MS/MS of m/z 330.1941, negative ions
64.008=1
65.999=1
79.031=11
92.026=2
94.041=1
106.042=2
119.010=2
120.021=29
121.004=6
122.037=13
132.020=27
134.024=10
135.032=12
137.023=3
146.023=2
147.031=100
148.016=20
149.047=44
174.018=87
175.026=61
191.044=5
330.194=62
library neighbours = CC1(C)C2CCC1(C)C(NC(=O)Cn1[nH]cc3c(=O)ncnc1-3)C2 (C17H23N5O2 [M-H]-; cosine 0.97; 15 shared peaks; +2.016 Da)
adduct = [M-H]-
formula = C17H25N5O2
fragments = 175.026 C7H3N4O2-; 174.018 C7H2N4O2-; 147.031 C6H3N4O-
smiles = CC(C)CC1(CNC(=O)Cn2[nH]cc3c(=O)ncnc2-3)CCCC1
instrument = Bruker timsTOF Pro 2
collision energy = 40 eV
ccs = 179.4
